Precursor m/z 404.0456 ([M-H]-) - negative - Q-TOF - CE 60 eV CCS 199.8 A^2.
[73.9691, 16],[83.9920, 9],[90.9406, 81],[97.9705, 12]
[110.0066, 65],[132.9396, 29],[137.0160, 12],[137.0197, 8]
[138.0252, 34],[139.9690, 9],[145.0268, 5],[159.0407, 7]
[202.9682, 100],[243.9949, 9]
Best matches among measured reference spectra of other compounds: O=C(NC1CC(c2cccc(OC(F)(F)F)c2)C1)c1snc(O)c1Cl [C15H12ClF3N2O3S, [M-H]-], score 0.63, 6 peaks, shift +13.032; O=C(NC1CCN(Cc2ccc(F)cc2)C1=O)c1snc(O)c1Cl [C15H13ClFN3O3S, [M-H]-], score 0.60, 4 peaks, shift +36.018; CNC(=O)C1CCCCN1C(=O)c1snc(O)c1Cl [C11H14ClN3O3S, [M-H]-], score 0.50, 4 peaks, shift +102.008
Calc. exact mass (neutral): 405.0526
What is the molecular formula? C16H15ClF3N3O2S
Can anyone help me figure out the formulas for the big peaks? 243.9949 C8H7ClN3O2S-; 202.9682 C6H4ClN2O2S-; 145.0268 C7H4F3-; 132.9396 C3ClNOS-; 97.9705 C3NOS-
Compute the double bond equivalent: 9
Predicted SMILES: O=C(NC1CCN(Cc2ccc(C(F)(F)F)cc2)C1)c1snc(O)c1Cl
